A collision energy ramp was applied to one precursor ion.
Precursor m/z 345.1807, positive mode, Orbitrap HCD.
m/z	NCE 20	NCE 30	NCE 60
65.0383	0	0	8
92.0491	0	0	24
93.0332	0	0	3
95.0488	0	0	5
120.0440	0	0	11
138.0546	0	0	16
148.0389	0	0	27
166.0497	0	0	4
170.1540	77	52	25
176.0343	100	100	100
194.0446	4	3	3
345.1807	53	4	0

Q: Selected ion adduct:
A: [M+H]+
Q: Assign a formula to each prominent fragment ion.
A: 176.0343 C9H6NO3+; 170.1540 C10H20NO+; 148.0389 C8H6NO2+; 120.0440 C7H6NO+; 92.0491 C6H6N+
Q: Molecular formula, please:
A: C19H24N2O4
Q: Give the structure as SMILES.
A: O=C1COc2cccc(C(=O)N3CCCC(C4CCOCC4)C3)c2N1
